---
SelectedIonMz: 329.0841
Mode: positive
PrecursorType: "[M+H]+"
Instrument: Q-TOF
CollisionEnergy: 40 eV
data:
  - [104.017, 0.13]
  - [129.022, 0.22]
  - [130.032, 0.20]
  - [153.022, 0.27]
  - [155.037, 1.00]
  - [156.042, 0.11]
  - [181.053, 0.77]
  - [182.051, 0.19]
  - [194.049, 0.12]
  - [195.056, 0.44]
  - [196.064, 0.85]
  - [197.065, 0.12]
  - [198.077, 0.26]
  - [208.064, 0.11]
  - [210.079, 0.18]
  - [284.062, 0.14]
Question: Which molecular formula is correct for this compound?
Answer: C13H17ClN4O2S
Question: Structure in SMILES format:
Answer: C(=O)(CSCC(N)=O)N1CCN(c2cc(Cl)ccn2)CC1
